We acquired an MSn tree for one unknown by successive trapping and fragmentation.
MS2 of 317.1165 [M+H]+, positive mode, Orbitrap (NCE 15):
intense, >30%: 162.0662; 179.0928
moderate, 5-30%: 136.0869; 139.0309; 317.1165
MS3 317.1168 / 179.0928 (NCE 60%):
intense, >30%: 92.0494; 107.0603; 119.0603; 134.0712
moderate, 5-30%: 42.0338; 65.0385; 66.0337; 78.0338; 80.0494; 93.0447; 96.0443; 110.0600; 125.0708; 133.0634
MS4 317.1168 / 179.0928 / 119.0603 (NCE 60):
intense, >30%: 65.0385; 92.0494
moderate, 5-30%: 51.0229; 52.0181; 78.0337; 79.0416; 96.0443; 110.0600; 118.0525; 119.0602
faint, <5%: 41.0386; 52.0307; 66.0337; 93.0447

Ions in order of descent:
C16H18ClN4O+, minus C8H7Cl gives C8H11N4O+, minus CH4N2O gives C7H7N2+
- Assigned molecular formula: C16H17ClN4O
- Compound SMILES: c1(Cl)cccc(C(C)NC(=O)N2CCc3nccnc3C2)c1
